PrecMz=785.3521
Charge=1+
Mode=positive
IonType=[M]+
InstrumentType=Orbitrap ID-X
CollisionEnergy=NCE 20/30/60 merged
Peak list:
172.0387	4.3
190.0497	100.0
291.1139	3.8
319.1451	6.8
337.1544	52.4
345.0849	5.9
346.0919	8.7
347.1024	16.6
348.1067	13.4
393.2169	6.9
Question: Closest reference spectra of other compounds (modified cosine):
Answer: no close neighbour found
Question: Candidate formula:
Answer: C43H51N3O11
Question: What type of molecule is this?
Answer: Phenylpropanoids and polyketides > Macrolactams
Question: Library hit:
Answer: Rifaximin
Question: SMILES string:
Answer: COC1C=COC2(C)Oc3c(C)c(O)c4c(O)c(c5c(nc6cc(C)ccn65)c4c3C2=O)NC(=O)C(C)=CC=CC(C)C(O)C(C)C(O)C(C)C(OC(C)=O)C1C
